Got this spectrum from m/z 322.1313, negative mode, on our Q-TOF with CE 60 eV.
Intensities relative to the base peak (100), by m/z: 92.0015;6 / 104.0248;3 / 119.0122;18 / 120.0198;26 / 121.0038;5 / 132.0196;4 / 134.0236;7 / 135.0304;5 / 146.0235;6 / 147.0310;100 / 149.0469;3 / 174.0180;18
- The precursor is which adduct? [M-H]-
- Write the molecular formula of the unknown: C17H17N5O2
- Candidate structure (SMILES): O=C(Cn1[nH]cc2c(=O)ncnc1-2)NC1(c2ccccc2)CCC1
- Can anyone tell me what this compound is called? 2-{4-oxo-1H,2H,4H-pyrazolo[3,4-d]pyrimidin-1-yl}-N-(1-phenylcyclobutyl)acetamide
